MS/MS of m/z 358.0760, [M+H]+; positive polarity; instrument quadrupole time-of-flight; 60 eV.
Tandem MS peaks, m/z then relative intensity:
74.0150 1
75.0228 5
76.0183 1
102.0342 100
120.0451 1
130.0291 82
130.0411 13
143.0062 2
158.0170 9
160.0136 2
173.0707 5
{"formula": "C18H13ClFN3O2", "groups": "amide, lactam, nitrile, benzene ring, piperazine, aryl fluoride, aryl chloride", "smiles": "N#Cc1cccc(C(=O)N2CCNC(=O)C2c2c(F)cccc2Cl)c1"}
